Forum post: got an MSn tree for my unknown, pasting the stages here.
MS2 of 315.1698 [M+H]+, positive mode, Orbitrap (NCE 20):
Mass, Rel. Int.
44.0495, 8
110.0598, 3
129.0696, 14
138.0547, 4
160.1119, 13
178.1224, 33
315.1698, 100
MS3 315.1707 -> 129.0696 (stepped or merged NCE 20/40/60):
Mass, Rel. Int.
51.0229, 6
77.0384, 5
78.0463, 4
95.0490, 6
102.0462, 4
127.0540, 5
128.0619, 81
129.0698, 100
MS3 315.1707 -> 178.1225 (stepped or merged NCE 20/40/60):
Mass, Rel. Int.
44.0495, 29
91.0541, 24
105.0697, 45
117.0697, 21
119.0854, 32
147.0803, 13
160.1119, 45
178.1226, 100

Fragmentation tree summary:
C18H23N2O3+ -(C8H14N2O3)-> C10H9+
C18H23N2O3+ -(C7H7NO2)-> C11H16NO+
1. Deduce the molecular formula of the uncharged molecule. C18H22N2O3
2. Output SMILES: Cc1noc(C)c1CC(=O)N(C)CC1Cc2ccccc2CO1
